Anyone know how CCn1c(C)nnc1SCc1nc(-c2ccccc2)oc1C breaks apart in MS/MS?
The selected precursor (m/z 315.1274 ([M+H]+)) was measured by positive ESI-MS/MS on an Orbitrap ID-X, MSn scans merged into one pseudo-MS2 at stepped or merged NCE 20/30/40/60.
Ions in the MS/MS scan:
strong (>30%): 104.0493 172.0757 51.0229 77.0385 43.0178 95.0491
medium (5-30%): 144.0589 116.0276 105.0446 42.0338 58.0525 105.0334
weak (<5%): 315.1270 53.0385 69.0333
